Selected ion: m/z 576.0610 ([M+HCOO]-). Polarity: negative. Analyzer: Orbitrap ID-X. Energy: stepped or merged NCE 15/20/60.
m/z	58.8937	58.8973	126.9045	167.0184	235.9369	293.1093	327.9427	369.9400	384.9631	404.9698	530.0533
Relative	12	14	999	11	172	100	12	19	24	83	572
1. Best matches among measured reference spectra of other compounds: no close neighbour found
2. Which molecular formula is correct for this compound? C21H21F3IN3O2
3. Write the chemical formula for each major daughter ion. 530.0533 C21H20F3IN3O2-, 235.9369 C6H4FIN-, 126.9045 I-
4. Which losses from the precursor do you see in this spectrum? CH2O2 (formic acid from the adduct) to 530.0533
5. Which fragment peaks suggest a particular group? 126.9045 = iodide
6. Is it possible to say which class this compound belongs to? Benzenoids > Benzene and substituted derivatives > Benzoic acids and derivatives
7. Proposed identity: Cobimetinib
8. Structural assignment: O=C(c1ccc(F)c(F)c1Nc1ccc(I)cc1F)N1CC(O)(C2CCCCN2)C1
